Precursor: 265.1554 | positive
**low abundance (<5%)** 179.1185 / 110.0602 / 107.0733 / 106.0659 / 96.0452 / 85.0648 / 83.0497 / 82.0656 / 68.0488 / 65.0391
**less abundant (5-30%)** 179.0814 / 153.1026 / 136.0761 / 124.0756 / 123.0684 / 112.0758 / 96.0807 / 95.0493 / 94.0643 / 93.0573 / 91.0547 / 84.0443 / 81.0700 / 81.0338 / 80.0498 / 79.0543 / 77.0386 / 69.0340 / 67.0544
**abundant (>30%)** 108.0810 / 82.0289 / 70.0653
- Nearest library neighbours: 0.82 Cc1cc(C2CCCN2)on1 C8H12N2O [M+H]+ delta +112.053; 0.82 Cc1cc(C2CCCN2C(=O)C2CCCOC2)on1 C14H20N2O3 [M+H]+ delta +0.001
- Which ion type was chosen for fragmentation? [M+H]+
- Which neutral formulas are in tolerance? C14H20N2O3 (+2.8 ppm), C12H22F2N2S (+3.6 ppm), C9H21ClN6O (+6.0 ppm); 13 CHNOPSFCl formulas within 10 ppm
- Candidate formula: C14H20N2O3
- Label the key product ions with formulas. 153.1026 C8H13N2O+, 136.0761 C8H10NO+, 108.0810 C7H10N+, 82.0289 C4H4NO+, 79.0543 C6H7+, 70.0653 C4H8N+, 69.0340 C4H5O+, 67.0544 C5H7+
- Compound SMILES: Cc1cc(C2CCCN2C(=O)C2CCOC2C)on1
- MS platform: Bruker timsTOF Pro 2
- Which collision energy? 40 eV
- CCS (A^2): 158.5
